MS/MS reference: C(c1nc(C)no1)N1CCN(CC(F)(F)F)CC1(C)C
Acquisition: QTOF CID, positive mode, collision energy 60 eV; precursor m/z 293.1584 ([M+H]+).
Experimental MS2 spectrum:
S above 30% of base peak: 83.0106 / 96.0814 / 110.0217 / 124.0378 / 166.0844
M 5-30%: 84.0812 / 112.0376 / 126.0528
